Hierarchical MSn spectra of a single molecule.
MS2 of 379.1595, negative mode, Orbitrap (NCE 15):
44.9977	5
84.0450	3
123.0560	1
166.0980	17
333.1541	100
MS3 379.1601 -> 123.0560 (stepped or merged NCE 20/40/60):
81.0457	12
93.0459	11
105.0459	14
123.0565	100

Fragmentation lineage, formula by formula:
C15H22F3N4O4- -(C9H15F3N2O3)-> C6H7N2O-
adduct: [M+HCOO]-
formula: C14H21F3N4O2
smiles: CC(C)C(NC(=O)N1CCOC(c2ccnn2C)C1)C(F)(F)F
